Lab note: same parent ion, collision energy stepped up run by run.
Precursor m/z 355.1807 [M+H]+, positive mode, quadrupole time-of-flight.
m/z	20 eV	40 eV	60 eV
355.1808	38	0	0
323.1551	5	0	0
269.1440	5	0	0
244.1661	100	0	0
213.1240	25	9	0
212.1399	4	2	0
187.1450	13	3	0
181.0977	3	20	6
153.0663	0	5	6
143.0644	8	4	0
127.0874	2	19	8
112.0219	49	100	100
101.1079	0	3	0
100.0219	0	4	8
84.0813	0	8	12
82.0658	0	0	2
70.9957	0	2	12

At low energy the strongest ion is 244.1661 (C11H22N3O3+), but at high energy 112.0219 (C5H6NS+) outgrows it.
Fragment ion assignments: 244.1661 C11H22N3O3+; 213.1240 C10H17N2O3+; 187.1450 C9H19N2O2+; 181.0977 C9H13N2O2+; 127.0874 C6H11N2O+; 112.0219 C5H6NS+; 84.0813 C5H10N+. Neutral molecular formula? C16H26N4O3S. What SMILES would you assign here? COCCC(=O)N1CCC(NC(=O)N(C)Cc2cnc(C)s2)CC1.
